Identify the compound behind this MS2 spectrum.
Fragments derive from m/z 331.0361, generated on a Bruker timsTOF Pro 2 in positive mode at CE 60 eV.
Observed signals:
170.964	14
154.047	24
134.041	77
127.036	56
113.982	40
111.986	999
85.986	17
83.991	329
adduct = [M+H]+
neutral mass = 330.0286
precursor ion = C13H10F3N2O3S+
fragments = 83.991 C3H2NS+
formula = C13H9F3N2O3S
rdbe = 9
groups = carboxylic acid, amide, benzene ring, thiazole, trifluoromethyl
smiles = O=C(NC(C(=O)O)c1ccccc1C(F)(F)F)c1cscn1
